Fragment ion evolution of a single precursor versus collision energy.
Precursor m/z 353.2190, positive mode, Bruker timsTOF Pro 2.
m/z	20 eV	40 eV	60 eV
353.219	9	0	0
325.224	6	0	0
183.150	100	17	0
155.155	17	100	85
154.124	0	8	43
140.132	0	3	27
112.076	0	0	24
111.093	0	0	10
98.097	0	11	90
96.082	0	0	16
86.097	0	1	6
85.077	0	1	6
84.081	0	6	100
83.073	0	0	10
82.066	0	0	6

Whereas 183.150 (C10H19N2O+) is the most intense fragment under gentle conditions, 84.081 (C5H10N+) prevails under harsh ones.
ADDUCT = [M+H]+
FRAGMENTS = 183.150 C10H19N2O+; 155.155 C9H19N2+; 154.124 C9H16NO+; 140.132 C8H16N2+; 112.076 C6H10NO+; 98.097 C6H12N+; 96.082 C6H10N+; 84.081 C5H10N+
FORMULA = C17H28N4O4
SMILES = CCCN1CCN(Cc2nnc(C3(OC)CCOC3)o2)C(C)(C)C1=O
